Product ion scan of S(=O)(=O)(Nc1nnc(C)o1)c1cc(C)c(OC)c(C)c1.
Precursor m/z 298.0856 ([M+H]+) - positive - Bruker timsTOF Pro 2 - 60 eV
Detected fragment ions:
77.0391[1.00];79.0547[0.57];91.0548[0.46];103.0548[0.43];105.0340[0.07];105.0706[0.35];115.0543[0.07];119.0496[0.07]
Ion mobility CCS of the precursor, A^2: 168.4
